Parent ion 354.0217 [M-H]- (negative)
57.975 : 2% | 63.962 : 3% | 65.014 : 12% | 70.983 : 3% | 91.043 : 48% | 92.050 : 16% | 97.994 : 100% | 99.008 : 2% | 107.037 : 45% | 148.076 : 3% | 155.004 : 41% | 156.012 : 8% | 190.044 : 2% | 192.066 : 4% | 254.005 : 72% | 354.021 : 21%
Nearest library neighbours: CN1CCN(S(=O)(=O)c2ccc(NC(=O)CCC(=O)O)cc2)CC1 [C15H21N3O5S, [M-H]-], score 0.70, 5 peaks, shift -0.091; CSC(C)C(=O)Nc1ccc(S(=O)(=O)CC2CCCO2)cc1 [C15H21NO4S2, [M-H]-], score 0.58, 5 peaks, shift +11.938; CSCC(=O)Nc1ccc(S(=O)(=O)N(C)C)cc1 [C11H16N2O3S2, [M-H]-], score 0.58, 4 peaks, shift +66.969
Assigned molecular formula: C13H13N3O5S2
Assign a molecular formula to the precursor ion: C13H12N3O5S2-
Annotated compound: succinylsulfathiazole
Structure, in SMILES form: O=C(O)CCC(=O)Nc1ccc(S(=O)(=O)Nc2nccs2)cc1
Instrument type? Orbitrap ID-X, MSn scans merged into one pseudo-MS2
Energy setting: stepped or merged NCE 15/20/30/40/60
